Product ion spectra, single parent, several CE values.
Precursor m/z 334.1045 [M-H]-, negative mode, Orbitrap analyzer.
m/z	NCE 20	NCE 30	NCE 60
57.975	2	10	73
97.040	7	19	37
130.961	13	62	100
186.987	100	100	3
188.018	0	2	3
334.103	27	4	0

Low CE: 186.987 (C5H5N3OS2-) most intense. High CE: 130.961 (C2HN3S2-) most intense.
- Top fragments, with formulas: 186.987 C5H5N3OS2-; 130.961 C2HN3S2-
- what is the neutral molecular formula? C16H21N3OS2
- SMILES: CCC(=O)Nc1nnc(SCc2ccc(C(C)(C)C)cc2)s1
